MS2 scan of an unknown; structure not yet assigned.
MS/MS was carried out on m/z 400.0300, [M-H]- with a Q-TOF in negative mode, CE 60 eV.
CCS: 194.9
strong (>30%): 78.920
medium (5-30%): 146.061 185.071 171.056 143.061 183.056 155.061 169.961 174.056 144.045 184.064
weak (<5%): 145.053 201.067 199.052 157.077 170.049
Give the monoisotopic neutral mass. 401.0375. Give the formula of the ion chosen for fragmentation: C18H15BrN3O3-. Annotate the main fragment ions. 185.071 C11H9N2O-; 183.056 C11H7N2O-; 171.056 C10H7N2O-; 169.961 C6H5BrN-; 155.061 C10H7N2-; 146.061 C9H8NO-; 143.061 C9H7N2-; 78.920 Br-. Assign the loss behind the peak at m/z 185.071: C7H6BrNO2. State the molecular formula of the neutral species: C18H16BrN3O3. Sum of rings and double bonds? 12. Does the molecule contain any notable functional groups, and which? amide, lactam, benzene ring, aryl bromide. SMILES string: O=C(CNC(=O)c1ccc2c(c1)CCC(=O)N2)Nc1ccc(Br)cc1. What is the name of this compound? N-(4-bromophenyl)-2-[(2-oxo-1,2,3,4-tetrahydroquinolin-6-yl)formamido]acetamide.
